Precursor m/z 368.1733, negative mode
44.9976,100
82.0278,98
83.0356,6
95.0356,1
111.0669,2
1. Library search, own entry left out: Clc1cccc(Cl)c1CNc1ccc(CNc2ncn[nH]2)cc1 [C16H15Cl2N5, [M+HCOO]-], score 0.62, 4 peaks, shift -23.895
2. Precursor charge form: [M+HCOO]-
3. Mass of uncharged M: 323.1746
4. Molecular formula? C18H21N5O
5. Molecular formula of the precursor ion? C19H22N5O3-
6. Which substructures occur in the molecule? aniline nitrogen; benzene ring
7. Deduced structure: CCOc1ccc(CNc2ccc(CNc3ncn[nH]3)cc2)cc1
8. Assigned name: N-{4-[(4-ethoxybenzyl)amino]benzyl}-1H-1,2,4-triazol-5-amine
9. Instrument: Orbitrap ID-X
10. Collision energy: NCE 60%
